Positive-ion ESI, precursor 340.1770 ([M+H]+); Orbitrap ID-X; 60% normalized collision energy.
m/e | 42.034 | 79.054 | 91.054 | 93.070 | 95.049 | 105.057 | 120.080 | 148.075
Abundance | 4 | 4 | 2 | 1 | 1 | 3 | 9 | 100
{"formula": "C18H21N5O2", "precursor_ion": "C18H22N5O2+", "fragments": "148.075 C9H10NO+, 120.080 C8H10N+, 79.054 C6H7+, 42.034 C2H4N+", "groups": "amide; aniline nitrogen; benzene ring", "smiles": "CCn1cccc1-c1noc(CNC(=O)c2ccc(N(C)C)cc2)n1"}
